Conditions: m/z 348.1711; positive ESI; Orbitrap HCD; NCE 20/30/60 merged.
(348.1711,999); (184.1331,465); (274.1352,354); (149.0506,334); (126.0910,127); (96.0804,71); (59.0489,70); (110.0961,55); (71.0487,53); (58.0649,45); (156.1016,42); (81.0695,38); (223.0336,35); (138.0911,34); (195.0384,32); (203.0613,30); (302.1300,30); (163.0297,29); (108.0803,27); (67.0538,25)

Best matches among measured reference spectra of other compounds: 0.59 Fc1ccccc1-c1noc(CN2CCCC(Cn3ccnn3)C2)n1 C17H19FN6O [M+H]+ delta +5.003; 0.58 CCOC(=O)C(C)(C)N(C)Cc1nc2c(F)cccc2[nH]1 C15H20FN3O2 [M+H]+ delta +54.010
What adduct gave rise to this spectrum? [M+H]+
Formulas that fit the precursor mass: C13H23ClFN7O (+0.5 ppm), C18H22FN3O3 (-2.0 ppm), C12H27ClFN3O5 (+4.3 ppm); 26 CHNOPSFCl formulas within 5 ppm
Deduce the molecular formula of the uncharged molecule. C18H22FN3O3
What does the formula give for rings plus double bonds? 9
Predicted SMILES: C1C(Cc2nc(-c3ccccc3F)no2)CCCN1C(=O)COCC
